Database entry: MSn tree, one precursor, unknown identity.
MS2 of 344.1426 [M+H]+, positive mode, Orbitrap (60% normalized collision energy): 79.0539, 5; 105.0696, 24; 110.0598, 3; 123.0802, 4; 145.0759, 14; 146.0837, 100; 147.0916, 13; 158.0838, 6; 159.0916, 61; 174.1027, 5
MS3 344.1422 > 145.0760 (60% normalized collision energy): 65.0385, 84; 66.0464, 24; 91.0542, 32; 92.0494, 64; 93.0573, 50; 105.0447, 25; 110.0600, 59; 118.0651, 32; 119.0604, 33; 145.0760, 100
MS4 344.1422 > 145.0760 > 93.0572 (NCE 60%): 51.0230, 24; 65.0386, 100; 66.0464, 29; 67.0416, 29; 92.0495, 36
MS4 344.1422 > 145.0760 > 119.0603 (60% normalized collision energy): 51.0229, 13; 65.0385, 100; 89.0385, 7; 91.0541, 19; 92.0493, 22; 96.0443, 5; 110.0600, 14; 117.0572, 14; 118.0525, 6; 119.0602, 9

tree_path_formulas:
C18H22N3O2S+ -(C9H13NO2S)-> C9H9N2+ -(C2H2)-> C7H7N2+
Q: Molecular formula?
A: C18H21N3O2S
Q: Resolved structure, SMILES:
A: Cc1ccc(S(=O)(=O)NCCc2cn3cccc(C)c3n2)c(C)c1
